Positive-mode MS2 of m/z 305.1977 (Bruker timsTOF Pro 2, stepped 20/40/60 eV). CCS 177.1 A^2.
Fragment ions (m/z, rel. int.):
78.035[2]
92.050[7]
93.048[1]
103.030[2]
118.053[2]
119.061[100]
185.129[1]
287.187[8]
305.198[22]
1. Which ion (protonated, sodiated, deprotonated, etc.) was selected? [M+H]+
2. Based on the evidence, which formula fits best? C16H24N4O2
3. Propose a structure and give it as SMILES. O=C(CC1(O)CCCN(Cc2cc(C#N)n(C)c2)C1)N(C)C
